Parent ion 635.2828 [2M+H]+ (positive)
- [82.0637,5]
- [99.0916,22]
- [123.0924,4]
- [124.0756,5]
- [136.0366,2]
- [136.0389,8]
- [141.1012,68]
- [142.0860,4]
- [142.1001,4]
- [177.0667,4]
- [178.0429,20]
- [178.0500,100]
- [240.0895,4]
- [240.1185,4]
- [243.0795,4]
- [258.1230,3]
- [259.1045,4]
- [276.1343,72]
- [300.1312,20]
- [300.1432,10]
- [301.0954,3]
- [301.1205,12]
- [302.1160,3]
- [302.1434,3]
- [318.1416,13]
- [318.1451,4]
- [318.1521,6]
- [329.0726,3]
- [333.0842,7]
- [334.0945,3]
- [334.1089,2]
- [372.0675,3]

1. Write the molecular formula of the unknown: C16H19N3O4
2. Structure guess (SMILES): CC(=O)Nc1ccc(O)c(C(=O)N2C3CCC2CC(=O)NC3)c1
3. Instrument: Bruker timsTOF Pro 2
4. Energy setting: 60 eV
5. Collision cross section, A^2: 230.2
